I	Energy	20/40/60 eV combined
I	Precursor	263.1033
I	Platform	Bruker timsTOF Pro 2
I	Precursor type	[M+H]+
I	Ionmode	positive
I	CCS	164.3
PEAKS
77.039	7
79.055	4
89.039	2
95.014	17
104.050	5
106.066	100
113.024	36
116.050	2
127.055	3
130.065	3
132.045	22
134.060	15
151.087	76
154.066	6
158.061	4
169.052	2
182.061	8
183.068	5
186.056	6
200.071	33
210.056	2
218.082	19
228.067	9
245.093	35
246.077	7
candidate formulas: C13H14N2O4 (+2.5 ppm), C7H15N6O3P (+6.5 ppm), C14H15FN2S (+7.7 ppm); 22 CHNOPSFCl formulas within 10 ppm
formula: C13H14N2O4
groups: carboxylic acid, amide, benzene ring
smiles: NC(=O)Cc1ccc(NC(=O)C2(C(=O)O)CC2)cc1
name: 1-{[4-(carbamoylmethyl)phenyl]carbamoyl}cyclopropane-1-carboxylic acid
